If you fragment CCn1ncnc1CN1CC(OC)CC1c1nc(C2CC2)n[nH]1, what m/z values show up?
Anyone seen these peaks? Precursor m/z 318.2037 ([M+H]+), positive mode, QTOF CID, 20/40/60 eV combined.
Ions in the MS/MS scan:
86.0607 / 6.3% | 110.0723 / 4.7% | 112.0767 / 2.5% | 136.0882 / 11.8% | 160.0879 / 9.1% | 177.1147 / 6.9% | 189.1146 / 8.0% | 209.1405 / 10.6% | 221.1406 / 100.0% | 318.2040 / 22.4%
